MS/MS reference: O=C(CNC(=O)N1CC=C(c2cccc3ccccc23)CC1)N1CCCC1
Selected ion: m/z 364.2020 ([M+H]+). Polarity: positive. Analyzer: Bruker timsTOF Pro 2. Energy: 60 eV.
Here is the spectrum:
>30%: m/z 178.0783 [C14H10+]; 179.0855 [C14H11+]
5-30%: m/z 72.0808 [C4H10N+]; 84.0810 [C5H10N+]; 85.0396 [C3H5N2O+]; 98.0607 [C5H8NO+]; 101.0350 [C3H5N2O2+]; 112.0762 [C6H10NO+]; 113.0350 [C4H5N2O2+]; 152.0624 [C12H8+]; 155.0821 [C7H11N2O2+]; 165.0703 [C13H9+]; 167.0863 [C13H11+]; 191.0857 [C15H11+]; 193.1010 [C15H13+]; 207.0812 [C15H11O+]
Ion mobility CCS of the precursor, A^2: 200.2
